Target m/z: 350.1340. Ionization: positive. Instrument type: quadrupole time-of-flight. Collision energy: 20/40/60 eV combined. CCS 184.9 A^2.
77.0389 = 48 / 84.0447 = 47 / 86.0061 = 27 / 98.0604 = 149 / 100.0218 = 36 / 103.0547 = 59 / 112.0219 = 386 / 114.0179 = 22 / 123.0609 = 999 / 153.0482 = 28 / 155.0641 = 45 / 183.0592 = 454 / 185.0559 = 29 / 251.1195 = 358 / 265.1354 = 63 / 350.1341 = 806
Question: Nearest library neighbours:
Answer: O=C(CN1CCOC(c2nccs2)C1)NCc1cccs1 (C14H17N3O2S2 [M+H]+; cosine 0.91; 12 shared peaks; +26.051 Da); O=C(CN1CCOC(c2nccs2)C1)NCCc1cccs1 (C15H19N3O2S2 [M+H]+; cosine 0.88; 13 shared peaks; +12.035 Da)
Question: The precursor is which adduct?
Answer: [M+H]+
Question: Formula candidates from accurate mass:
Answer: C17H20FN3O2S (+2.0 ppm), C16H22ClF2NO3 (+3.1 ppm), C10H20F4N5O2P (-6.7 ppm), C16H19F4NO3 (-9.7 ppm); 76 CHNOPSFCl formulas within 10 ppm
Question: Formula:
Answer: C17H20FN3O2S
Question: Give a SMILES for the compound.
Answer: N1(CC(=O)NCc2ccc(F)c(C)c2)CCOC(c2nccs2)C1
